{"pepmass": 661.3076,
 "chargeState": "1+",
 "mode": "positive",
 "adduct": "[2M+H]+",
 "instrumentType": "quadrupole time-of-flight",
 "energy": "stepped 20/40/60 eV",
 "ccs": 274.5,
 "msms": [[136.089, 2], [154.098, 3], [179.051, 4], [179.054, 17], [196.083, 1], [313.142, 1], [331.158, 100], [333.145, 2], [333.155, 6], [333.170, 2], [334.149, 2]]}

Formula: C17H22N4OS
Fragments: 331.158 C17H23N4OS+; 179.051 C10H11OS+
Groups: amide; thiophene
Smiles: C1C(NC(=O)c2cc3c(s2)CCC(C)C3)CCc2nnc(C)n21
